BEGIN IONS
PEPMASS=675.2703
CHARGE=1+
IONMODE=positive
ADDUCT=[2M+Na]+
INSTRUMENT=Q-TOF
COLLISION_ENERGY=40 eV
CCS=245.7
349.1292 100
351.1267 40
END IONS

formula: C16H23ClN2O3
